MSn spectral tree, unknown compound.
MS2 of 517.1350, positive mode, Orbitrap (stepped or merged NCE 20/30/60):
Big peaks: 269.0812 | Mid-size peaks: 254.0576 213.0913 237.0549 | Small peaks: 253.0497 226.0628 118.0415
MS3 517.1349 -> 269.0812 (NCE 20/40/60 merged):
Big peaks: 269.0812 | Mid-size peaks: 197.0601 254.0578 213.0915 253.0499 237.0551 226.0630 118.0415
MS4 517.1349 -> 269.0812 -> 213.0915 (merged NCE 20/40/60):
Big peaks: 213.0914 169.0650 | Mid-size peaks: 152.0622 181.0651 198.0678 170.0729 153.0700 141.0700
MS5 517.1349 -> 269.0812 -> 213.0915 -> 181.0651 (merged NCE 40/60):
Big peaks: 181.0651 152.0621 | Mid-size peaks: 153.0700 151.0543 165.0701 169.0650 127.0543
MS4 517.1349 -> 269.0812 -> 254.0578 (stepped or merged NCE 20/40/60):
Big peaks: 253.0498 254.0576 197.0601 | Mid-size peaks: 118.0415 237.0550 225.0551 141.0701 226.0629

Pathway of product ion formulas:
C25H25O12+ -(C9H12O8)-> C16H13O4+ -(C2O2)-> C14H13O2+ -(CH4O)-> C13H9O+
C25H25O12+ -(C9H12O8)-> C16H13O4+ -(CH3)-> C15H10O4+
adduct	[M+H]+
formula	C25H24O12
smiles	COc1ccc(-c2coc3cc(OC4OC(COC(=O)CC(=O)O)C(O)C(O)C4O)ccc3c2=O)cc1
